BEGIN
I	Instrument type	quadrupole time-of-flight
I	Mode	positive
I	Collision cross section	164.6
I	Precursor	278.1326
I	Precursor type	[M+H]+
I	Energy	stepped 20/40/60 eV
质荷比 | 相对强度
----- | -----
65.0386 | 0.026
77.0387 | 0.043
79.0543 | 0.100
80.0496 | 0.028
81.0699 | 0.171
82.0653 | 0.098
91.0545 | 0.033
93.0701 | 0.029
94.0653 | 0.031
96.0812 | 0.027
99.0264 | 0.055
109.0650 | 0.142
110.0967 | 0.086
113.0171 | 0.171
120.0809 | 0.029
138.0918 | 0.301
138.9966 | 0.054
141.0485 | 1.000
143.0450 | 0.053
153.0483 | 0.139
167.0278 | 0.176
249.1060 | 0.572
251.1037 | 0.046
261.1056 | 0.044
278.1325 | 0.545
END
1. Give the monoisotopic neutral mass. 277.1249
2. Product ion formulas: 249.1060 C13H17N2OS+, 167.0278 C7H7N2OS+, 153.0483 C7H9N2S+, 141.0485 C6H9N2S+, 138.0918 C8H12NO+, 113.0171 C4H5N2S+, 109.0650 C7H9O+, 81.0699 C6H9+
3. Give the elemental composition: C14H19N3OS
4. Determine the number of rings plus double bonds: 7
5. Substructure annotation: amide; secondary amine; piperidine; thiazole
6. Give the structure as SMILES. c1sc(NC(=O)C2CC23CCNCC3)nc1C1CC1
